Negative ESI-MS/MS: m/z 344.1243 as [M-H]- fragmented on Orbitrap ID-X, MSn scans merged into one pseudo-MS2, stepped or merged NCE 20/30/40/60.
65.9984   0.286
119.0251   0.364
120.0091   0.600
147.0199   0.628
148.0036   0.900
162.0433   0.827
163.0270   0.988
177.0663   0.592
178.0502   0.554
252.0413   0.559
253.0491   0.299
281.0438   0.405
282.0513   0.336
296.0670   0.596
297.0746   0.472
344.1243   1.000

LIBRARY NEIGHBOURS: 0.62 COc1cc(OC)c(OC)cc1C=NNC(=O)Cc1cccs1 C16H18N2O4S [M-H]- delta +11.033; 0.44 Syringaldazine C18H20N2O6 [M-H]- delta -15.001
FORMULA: C17H19N3O5
RDBE: 10
SMILES: COc1cc(OC)c(OC)cc1C=NNC(=O)c1ccc(=O)n(C)c1
